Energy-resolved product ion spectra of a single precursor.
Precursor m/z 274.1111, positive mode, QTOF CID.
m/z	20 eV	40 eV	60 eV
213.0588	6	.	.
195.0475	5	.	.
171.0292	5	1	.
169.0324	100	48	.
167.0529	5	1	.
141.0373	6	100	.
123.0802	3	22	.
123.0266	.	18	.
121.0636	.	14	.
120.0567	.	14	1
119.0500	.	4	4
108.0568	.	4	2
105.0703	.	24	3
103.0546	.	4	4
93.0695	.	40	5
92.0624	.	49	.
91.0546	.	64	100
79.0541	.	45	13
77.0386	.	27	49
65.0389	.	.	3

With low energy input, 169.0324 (C8H9O2S+) is the prominent product ion; with high energy input, 91.0546 (C7H7+) is.
ADDUCT: [M+H]+
FRAGMENTS: 169.0324 C8H9O2S+; 141.0373 C7H9OS+; 123.0802 C8H11O+; 123.0266 C7H7S+; 121.0636 C8H9O+; 120.0567 C8H8O+; 105.0703 C8H9+; 93.0695 C7H9+
FORMULA: C12H19NO4S
NAME: 2-ethoxy-N-(2-hydroxyethyl)-4,5-dimethylbenzene-1-sulfonamide
SMILES: CCOc1cc(C)c(C)cc1S(=O)(=O)NCCO
